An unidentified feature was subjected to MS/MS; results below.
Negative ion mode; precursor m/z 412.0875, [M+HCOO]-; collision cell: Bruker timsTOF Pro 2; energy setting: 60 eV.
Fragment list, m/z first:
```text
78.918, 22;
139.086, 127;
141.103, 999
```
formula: C16H22BrN3O2
rdbe: 7
smiles: CC(NC(=O)N1CCCC(CC(N)=O)C1)c1ccc(Br)cc1
name: N-[(1R)-1-(4-bromophenyl)ethyl]-3-(carbamoylmethyl)piperidine-1-carboxamide
